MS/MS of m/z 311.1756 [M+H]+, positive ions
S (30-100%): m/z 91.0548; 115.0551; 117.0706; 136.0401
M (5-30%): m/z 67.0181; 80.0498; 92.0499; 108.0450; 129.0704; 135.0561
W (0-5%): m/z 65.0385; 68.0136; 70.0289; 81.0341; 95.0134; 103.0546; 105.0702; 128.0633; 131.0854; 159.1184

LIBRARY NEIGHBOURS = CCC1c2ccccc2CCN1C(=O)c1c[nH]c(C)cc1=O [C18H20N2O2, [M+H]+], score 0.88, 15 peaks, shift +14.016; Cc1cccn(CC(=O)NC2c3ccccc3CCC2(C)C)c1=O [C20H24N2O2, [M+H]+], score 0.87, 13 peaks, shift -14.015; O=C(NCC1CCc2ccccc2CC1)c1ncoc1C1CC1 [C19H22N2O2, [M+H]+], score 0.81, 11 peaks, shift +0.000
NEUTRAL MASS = 310.1681
FORMULA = C19H22N2O2
SMILES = CCCC1c2ccccc2CCN1C(=O)c1c[nH]c(C)cc1=O
NAME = 2-methyl-5-(1-propyl-1,2,3,4-tetrahydroisoquinoline-2-carbonyl)-1,4-dihydropyridin-4-one
INSTRUMENT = Bruker timsTOF Pro 2
COLLISION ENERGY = 60 eV
CCS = 176.8
